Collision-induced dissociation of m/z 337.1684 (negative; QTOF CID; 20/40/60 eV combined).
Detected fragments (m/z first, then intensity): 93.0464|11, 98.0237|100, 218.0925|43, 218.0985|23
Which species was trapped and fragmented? [M-H]-
Formula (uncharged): C19H22N4O2
Main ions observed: 218.0925 C11H12N3O2-; 98.0237 C4H4NO2-; 93.0464 C5H5N2-
Output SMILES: Cc1ccc(N2CC(C(=O)NCCNc3ccncc3)CC2=O)cc1
